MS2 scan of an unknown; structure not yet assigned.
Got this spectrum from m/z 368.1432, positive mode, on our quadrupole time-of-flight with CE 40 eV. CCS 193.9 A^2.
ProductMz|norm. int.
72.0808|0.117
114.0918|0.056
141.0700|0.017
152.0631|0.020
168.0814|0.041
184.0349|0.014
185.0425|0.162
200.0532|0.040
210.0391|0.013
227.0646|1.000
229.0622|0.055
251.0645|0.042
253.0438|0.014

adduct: [M+H]+
formula: C20H21N3O2S
smiles: CC(=O)NC(C(=O)Nc1nc(-c2ccc3ccccc3c2)cs1)C(C)C
